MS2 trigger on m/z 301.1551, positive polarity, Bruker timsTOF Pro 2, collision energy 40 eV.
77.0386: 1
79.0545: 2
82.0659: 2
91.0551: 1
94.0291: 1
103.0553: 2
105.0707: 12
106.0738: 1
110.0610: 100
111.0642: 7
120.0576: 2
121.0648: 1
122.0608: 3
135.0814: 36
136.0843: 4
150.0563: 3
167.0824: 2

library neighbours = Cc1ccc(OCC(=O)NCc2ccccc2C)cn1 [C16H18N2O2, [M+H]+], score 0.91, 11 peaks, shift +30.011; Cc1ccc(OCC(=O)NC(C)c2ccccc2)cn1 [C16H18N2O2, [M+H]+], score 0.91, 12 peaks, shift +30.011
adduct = [M+H]+
candidate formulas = C17H20N2O3 (+1.4 ppm), C11H26Cl2N4O (-1.8 ppm), C17H23ClF2 (+7.3 ppm), C14H24N2O3S (-9.8 ppm); 33 CHNOPSFCl formulas within 10 ppm
formula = C17H20N2O3
smiles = c1(OC)ccccc1C(C)NC(=O)COc1ccc(C)nc1
